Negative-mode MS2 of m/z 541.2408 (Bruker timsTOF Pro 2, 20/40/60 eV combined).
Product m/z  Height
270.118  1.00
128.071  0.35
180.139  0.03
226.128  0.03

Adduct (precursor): [2M-H]-. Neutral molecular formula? C13H21NO3S. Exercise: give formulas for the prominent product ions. 270.118 C13H20NO3S-; 180.139 C11H18NO-; 128.071 C6H10NO2-. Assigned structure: O=C(O)C1CCCCN1C(=O)CC1CCSCC1.
